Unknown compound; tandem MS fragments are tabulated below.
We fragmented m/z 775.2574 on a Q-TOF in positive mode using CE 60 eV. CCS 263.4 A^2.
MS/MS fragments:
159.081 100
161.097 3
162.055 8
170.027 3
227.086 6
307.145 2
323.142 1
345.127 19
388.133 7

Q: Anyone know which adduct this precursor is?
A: [2M+H]+
Q: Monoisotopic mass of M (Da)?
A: 387.1253
Q: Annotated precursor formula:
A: C38H43N6O8S2+
Q: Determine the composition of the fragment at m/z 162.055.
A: C9H8NO2+
Q: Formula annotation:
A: C19H21N3O4S
Q: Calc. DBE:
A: 11
Q: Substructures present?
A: sulfonamide; urea; benzene ring
Q: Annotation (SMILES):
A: Cc1ccc2c(c1)OC1(C)CC2NC(=O)N1Cc1ccc(S(N)(=O)=O)cc1
